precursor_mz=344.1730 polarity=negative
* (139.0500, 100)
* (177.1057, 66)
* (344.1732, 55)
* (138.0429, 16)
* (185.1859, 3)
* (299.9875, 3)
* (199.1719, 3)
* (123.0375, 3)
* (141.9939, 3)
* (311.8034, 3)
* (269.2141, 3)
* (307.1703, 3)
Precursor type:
[M-H]-
exact_mass_neutral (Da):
345.1801
Suggest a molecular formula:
C17H23N5O3
PRECURSOR_FORMULA:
C17H22N5O3-
Annotated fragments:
177.1057 C10H13N2O-
Annotation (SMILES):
CCN1C(=O)CC(C(=O)Nc2c(C)noc2C)C1c1cnn(C)c1C
Which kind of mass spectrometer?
Bruker timsTOF Pro 2
Which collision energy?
stepped 20/40/60 eV
CCS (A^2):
204.2
